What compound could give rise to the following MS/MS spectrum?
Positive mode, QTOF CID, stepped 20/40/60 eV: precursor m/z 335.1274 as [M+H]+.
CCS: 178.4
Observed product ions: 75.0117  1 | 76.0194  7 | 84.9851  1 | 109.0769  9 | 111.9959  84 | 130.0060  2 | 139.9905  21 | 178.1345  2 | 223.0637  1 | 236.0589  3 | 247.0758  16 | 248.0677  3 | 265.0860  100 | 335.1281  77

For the [M+H]+ case the neutral comes to 335.1274 - 1.0073 = 334.1201 Da.
Elemental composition C16H19ClN4O2 (+1.4 ppm, RDBE 9), picked from 74 formulas within 10 ppm.
Main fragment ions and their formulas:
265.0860 C12H14ClN4O+, loss of C4H6O
247.0758 C12H12ClN4+, loss of C4H8O2
139.9905 C6H3ClNO+, loss of C10H17N3O
111.9959 C5H3ClN+, loss of C11H17N3O2
109.0769 C6H9N2+, loss of C10H11ClN2O2
Substructures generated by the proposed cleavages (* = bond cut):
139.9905 *C(=O)c1ccc(Cl)cn1
111.9959 *c1ccc(Cl)cn1
What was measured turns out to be CC(C)c1nc(C2CCCN(C(=O)c3ccc(Cl)cn3)C2)no1, i.e. C16H19ClN4O2.
